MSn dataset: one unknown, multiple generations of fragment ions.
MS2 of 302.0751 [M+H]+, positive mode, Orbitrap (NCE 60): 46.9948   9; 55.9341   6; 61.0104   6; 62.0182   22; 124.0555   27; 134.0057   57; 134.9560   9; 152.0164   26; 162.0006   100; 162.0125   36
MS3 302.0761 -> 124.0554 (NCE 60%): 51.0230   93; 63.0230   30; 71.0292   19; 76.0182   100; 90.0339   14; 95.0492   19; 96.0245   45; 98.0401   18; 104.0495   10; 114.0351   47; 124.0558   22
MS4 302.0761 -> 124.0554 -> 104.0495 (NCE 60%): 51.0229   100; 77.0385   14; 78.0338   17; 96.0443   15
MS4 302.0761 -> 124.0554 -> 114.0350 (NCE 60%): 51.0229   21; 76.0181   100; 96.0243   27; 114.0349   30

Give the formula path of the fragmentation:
C15H13FN3OS+ -(C8H6N2OS)-> C7H7FN+ -(FH)-> C7H6N+
1. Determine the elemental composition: C15H12FN3OS
2. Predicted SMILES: CC(NC(=O)c1ccc2ncsc2c1)c1ncccc1F
3. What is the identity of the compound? N-[(1R)-1-(3-fluoropyridin-2-yl)ethyl]-1,3-benzothiazole-6-carboxamide
